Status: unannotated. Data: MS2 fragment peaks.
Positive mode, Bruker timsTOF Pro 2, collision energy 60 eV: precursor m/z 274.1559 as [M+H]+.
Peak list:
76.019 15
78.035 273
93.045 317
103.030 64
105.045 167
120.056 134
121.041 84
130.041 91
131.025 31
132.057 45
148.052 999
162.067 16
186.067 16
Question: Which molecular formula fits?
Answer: C15H19N3O2
Question: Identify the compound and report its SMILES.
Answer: O=c1c2ccncc2ncn1CC(O)CC1CCCC1
